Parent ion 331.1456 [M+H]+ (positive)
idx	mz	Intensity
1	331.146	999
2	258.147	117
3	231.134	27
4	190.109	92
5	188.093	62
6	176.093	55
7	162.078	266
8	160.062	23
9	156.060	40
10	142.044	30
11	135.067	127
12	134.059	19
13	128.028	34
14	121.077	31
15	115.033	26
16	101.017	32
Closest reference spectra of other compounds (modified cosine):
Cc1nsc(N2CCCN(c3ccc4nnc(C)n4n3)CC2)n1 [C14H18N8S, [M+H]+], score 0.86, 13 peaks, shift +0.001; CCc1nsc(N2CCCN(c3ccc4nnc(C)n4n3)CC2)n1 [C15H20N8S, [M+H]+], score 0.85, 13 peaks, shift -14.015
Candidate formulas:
C18H19FN2O3 (+1.1 ppm), C14H18N8S (+2.5 ppm), C13H20ClFN6O (+3.7 ppm); 59 CHNOPSFCl formulas within 10 ppm
Candidate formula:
C14H18N8S
Q: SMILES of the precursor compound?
Cc1nsc(N2CCCN(c3ccc4nc(C)nn4n3)CC2)n1
Instrument:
Bruker timsTOF Pro 2
Which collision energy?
20/40/60 eV combined
Collision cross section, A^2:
169.8
